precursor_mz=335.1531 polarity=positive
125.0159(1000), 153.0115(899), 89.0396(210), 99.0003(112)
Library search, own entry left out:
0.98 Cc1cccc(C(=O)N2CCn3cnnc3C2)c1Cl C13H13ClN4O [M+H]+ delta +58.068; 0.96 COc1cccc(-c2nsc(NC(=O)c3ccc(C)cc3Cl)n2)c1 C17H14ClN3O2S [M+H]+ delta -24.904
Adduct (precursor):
[M+H]+
Formula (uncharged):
C18H23ClN2O2
Parent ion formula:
C18H24ClN2O2+
Write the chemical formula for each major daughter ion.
153.0115 C8H6ClO+, 125.0159 C7H6Cl+, 89.0396 C7H5+
Q: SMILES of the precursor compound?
CC(=O)N1CCC2CN(C(=O)c3ccc(C)cc3Cl)CC2CC1
MS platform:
Bruker timsTOF Pro 2
Collision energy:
60 eV
Collision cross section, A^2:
174.9
